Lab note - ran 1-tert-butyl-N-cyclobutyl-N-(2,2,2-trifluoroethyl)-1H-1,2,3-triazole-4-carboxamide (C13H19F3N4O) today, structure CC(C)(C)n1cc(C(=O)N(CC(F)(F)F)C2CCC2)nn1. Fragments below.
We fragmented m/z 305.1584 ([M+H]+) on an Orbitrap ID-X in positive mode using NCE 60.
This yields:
>30%:
55.0542 [C4H7+]
5-30%:
150.0162 [C5H3F3NO+], 57.0698 [C4H9+], 68.0130, 96.0192 [C3H2N3O+], 104.0306 [C4H4F2N+]
<5%:
53.0385 [C4H5+], 88.0192
